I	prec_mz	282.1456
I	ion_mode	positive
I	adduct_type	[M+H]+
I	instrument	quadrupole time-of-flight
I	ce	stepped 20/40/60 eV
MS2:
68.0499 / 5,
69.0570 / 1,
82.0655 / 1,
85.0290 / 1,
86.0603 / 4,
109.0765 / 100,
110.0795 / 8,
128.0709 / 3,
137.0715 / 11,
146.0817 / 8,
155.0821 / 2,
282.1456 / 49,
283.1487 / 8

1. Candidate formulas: C14H15N7 (-2.0 ppm), C13H19N3O4 (+2.7 ppm), C14H20FN3S (+7.6 ppm), C10H23N3O4S (-9.3 ppm); 17 CHNOPSFCl formulas within 10 ppm
2. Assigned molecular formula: C13H19N3O4
3. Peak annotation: 146.0817 C6H12NO3+; 137.0715 C7H9N2O+; 109.0765 C6H9N2+; 86.0603 C4H8NO+; 68.0499 C4H6N+
4. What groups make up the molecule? carboxylic acid; amide; morpholine; pyrazole
5. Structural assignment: Cc1n[nH]c(C)c1CC(=O)N1CCOC(CC(=O)O)C1
